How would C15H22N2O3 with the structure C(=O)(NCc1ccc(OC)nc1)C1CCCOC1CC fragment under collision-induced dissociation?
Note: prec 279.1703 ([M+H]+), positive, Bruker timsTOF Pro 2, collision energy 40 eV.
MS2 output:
71.049 2
94.065 12
108.045 4
122.060 100
139.087 3
165.067 7
178.134 3
